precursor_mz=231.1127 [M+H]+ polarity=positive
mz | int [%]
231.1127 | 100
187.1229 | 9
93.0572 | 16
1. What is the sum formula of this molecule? C13H14N2O2
2. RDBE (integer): 8
3. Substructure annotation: carboxylic acid, pyridine
4. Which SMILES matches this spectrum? Cc1cc(C(=O)O)c(C)n1Cc1ccncc1
5. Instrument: Orbitrap ID-X
6. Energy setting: 20% (normalized)
